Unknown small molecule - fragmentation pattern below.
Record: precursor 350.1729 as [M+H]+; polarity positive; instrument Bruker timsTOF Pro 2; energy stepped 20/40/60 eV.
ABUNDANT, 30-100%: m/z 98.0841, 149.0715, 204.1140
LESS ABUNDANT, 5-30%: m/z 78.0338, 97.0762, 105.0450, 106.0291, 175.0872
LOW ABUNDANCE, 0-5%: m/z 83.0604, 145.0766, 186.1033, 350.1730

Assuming [M+H]+, subtracting the adduct gives 350.1729 - 1.0073 = 349.1656 Da for the neutral.
Only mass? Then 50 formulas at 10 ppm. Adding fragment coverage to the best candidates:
C18H19N7O +1.5 ppm, 100%
C15H20FN7O2 -1.8 ppm, 100%
C17H23N3O5 +5.3 ppm, 100%
Although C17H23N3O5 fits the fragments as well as C18H19N7O does, the formula is C18H19N7O (+1.5 ppm, RDBE 13).
Given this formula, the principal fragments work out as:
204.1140 C11H14N3O+, loss of C7H6N4
149.0715 C8H9N2O+, loss of C10H11N5
98.0841 C5H10N2+, loss of C13H10N5O
97.0762 C5H9N2+, loss of C13H11N5O
78.0338 C5H4N+, loss of C13H16N6O
Fragment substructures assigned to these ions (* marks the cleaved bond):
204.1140 *CN1CCN(C(=O)c2ccccn2)CC1
98.0841 *CN1CCN(*)CC1
97.0762 *CN1CCN(*)CC1
78.0338 *c1ccccn1
Pretty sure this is C1CN(C(=O)c2ccccn2)CCN1Cc1nnnn1-c1ccccc1 - formula checks out as C18H19N7O.
